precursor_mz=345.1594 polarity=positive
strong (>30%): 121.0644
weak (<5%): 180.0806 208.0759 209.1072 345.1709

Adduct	[M+H]+
Neutral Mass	344.1525
Formula	C22H20N2O2
Fragments	209.1072 C14H13N2+; 180.0806 C13H10N+; 121.0644 C8H9O+
Smiles	COc1ccc(CN2C(=O)C(N)c3ccccc3-c3ccccc32)cc1
Instrument	Orbitrap ID-X
Collision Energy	NCE 30
